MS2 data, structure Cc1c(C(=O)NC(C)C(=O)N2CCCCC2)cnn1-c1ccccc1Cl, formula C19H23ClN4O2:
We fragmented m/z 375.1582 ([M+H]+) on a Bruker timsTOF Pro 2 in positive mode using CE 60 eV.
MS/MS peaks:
"m/e","Relative","assignment"
"86.0969","20","C5H12N+"
"111.0004","7","C6H4Cl+"
"128.0504","5",""
"150.0111","10",""
"152.0267","32",""
"155.0609","12","C10H7N2+"
"156.0686","15","C10H8N2+"
"164.0266","7",""
"167.0378","5",""
"179.0140","3",""
"183.0561","3","C11H7N2O+"
"184.0639","15",""
"191.0372","6","C10H8ClN2+"
"192.0213","3",""
"193.0172","3",""
"193.0544","3","C10H10ClN2+"
"219.0328","100","C11H8ClN2O+"
Collision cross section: 197.3
